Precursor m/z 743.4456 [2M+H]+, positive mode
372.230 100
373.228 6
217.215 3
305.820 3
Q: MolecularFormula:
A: C21H29N3O3
Q: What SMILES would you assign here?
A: COc1cccc2[nH]cc(CC(=O)NC3CCN(CC4CCOC4)CC3)c12
Q: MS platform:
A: Bruker timsTOF Pro 2
Q: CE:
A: stepped 20/40/60 eV
Q: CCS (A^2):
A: 276.1
